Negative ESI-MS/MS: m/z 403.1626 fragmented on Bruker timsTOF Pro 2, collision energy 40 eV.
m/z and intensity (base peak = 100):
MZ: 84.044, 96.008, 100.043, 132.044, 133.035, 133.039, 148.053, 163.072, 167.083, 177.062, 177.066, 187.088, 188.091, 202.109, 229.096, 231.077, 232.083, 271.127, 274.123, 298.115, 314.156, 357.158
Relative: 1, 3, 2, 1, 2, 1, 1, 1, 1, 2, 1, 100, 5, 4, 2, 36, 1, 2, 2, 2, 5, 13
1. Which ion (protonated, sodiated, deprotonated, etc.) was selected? [M+HCOO]-
2. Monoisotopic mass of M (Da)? 358.1641
3. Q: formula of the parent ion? C19H23N4O6-
4. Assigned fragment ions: 357.158 C18H21N4O4-, 187.088 C11H11N2O-
5. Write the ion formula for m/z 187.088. C11H11N2O-
6. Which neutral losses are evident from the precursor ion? CH2O2 (formic acid from the adduct) to 357.158
7. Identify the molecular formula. C18H22N4O4
8. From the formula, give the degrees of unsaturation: 10
9. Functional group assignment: amide; methoxy; benzene ring; morpholine; pyrazole
10. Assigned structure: C1COC(CC(N)=O)CN1C(=O)c1cnn(Cc2ccc(OC)cc2)c1
